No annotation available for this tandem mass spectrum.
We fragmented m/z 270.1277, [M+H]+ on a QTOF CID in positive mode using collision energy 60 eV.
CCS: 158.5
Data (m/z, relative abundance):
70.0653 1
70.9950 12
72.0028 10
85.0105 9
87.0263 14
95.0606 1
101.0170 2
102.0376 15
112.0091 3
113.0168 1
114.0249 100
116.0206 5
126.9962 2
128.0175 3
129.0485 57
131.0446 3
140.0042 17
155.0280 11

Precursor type [M+H]+; M(neutral) = 270.1277 - 1.0073 = 269.1204 Da.
Neutral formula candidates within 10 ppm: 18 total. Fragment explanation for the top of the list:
C9H20FN3O3S -1.9 ppm, 83%
C12H19N3O2S +2.3 ppm, 96%
C10H24NO3PS -3.8 ppm, 23%
C11H24ClNO2S -4.5 ppm, 15%
C7H20ClN7S +5.5 ppm, 88%
Since C12H19N3O2S explains more fragment intensity than any rival, it was chosen (+2.3 ppm, RDBE 5).
Here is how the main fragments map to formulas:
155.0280 C6H7N2OS+, loss of C6H13NO
140.0042 C5H4N2OS+, loss of C7H16NO
129.0485 C5H9N2S+, loss of C7H11NO2
114.0249 C4H6N2S+, loss of C8H14NO2
112.0091 C4H4N2S+, loss of C8H16NO2
Observed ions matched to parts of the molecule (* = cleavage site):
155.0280 *C(=O)Nc1nc(CC)cs1
140.0042 *Cc1csc(NC(*)=O)n1
129.0485 *Nc1nc(CC)cs1
114.0249 *Cc1csc(N*)n1
So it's c1sc(NC(=O)NC(C)C2CCCO2)nc1CC, which fits C12H19N3O2S.
